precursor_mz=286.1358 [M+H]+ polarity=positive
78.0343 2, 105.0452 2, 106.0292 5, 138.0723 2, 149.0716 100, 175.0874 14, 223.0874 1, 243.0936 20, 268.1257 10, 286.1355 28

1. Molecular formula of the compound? C16H16FN3O
2. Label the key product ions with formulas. 268.1257 C16H15FN3+, 243.0936 C14H12FN2O+, 175.0874 C10H11N2O+, 149.0716 C8H9N2O+, 106.0292 C6H4NO+
3. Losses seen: H2O (water) to 268.1257
4. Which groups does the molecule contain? amide, aniline nitrogen, benzene ring, pyridine, piperazine, aryl fluoride
5. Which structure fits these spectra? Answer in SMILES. N1(c2ccccc2F)CCN(C(=O)c2ccccn2)CC1
6. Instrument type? Bruker timsTOF Pro 2
7. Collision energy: 20 eV
8. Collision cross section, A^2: 164.3
